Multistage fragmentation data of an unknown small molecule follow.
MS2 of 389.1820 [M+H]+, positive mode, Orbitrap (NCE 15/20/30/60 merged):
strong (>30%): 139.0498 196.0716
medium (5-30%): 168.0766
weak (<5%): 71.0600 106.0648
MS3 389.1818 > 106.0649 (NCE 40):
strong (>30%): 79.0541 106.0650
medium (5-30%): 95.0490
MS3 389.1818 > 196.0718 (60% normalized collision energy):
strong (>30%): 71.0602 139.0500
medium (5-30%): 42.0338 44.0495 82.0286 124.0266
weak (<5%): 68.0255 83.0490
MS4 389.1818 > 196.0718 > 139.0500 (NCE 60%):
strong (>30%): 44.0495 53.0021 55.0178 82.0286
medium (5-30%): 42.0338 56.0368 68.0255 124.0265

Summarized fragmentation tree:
C19H25N4O5+ -(C12H17N3O5)-> C7H8N+
C19H25N4O5+ -(C11H15NO2)-> C8H10N3O3+ -(C2H3NO)-> C6H7N2O2+
formula: C19H24N4O5
smiles: n1c(OC)c(C(=O)NCC(=O)Nc2ccc(C(=O)OCCCC)cc2)cn1C
